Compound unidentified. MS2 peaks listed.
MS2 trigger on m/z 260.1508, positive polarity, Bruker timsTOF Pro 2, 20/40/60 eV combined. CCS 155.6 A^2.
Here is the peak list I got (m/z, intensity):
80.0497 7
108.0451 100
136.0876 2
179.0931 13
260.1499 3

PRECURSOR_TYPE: [M+H]+. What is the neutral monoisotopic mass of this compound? 259.1433. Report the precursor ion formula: C13H18N5O+. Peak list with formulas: 179.0931 C8H11N4O+; 108.0451 C6H6NO+; 80.0497 C5H6N+. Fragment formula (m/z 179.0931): C8H11N4O+. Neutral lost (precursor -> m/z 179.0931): C5H7N. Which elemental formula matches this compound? C13H17N5O. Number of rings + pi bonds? 8. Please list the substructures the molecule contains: amide, piperidine. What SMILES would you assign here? C1CCCN(C(=O)c2cccn2C)C1c1nc[nH]n1.
